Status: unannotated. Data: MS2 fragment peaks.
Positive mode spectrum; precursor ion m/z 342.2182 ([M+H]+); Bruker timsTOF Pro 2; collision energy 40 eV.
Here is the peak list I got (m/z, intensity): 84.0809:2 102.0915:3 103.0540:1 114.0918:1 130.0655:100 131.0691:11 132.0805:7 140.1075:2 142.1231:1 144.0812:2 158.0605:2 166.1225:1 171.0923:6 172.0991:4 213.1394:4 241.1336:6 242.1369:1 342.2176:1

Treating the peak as [M+H]+ leaves a neutral of 342.2182 - 1.0073 = 341.2109 Da.
How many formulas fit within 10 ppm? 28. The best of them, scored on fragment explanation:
C13H27N9S -0.3 ppm, 76%
C20H27N3O2 +1.7 ppm, 99%
C13H24FN9O +6.3 ppm, 87%
C15H25F2N7 -8.9 ppm, 76%
C16H23N9 +9.6 ppm, 86%
Highest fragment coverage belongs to C20H27N3O2, which deviates by +1.7 ppm and has RDBE 9.
Proposed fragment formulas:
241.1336 C15H17N2O+, loss of C5H11NO
213.1394 C14H17N2+, loss of C6H11NO2
171.0923 C11H11N2+, loss of C9H17NO2
132.0805 C9H10N+, loss of C11H18N2O2
130.0655 C9H8N+, loss of C11H20N2O2
Observed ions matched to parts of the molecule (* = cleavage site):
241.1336 *C1CCN(C(=O)Cn2ccc3ccccc32)CC1
132.0805 *Cn1ccc2ccccc21
130.0655 *Cn1ccc2ccccc21
Answer: C20H27N3O2, C1(N2CCOC(C)C2)CCN(C(=O)Cn2ccc3ccccc32)CC1
